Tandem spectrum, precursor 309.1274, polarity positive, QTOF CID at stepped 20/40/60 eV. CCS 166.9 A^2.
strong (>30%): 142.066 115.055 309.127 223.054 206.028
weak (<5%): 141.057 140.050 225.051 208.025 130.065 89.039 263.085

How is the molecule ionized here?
[M+H]+
What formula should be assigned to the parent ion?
C15H21N2O3S+
State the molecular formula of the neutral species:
C15H20N2O3S
Predicted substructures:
alcohol; sulfonamide; benzene ring; pyridine
SMILES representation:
CCC(CCO)NS(=O)(=O)c1cccc2ccc(C)nc12
Record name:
N-(1-hydroxypentan-3-yl)-2-methylquinoline-8-sulfonamide
